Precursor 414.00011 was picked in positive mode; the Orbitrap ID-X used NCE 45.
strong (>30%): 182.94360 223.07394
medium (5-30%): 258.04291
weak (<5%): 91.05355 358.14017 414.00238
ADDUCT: [M+H]+
FORMULA: C19H13BrClN3O
PRECURSOR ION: C19H14BrClN3O+
FRAGMENTS: 258.04291 C13H9ClN3O+; 223.07394 C13H9N3O+; 182.94360 C7H4BrO+
SMILES: Cc1c(C#N)c(N)c(C(=O)c2ccc(Br)cc2)n1-c1ccc(Cl)cc1
NAME: 4-amino-5-(4-bromobenzoyl)-1-(4-chlorophenyl)-2-methyl-1H-pyrrole-3-carbonitrile
